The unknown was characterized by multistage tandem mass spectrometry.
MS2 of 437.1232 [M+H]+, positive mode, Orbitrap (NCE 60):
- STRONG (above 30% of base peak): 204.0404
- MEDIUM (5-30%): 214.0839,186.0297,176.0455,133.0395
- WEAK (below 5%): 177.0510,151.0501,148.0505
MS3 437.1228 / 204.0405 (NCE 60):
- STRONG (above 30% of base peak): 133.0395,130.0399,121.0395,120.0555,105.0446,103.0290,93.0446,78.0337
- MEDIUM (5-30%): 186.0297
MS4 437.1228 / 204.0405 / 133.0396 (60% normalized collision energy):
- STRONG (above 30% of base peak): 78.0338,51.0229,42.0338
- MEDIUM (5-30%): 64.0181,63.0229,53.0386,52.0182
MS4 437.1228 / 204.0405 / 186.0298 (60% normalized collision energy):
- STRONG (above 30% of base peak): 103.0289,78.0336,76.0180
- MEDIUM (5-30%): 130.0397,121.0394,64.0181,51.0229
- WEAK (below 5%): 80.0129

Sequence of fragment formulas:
C20H17F4N4O3+, minus C11H11F4N gives C9H6N3O3+, minus H2O gives C9H4N3O2+
1. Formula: C20H16F4N4O3
2. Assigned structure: Cc1cc(C(=O)N2CCC(F)(c3cccc(C(F)(F)F)c3)C2)nc2[nH]c(=O)[nH]c(=O)c12
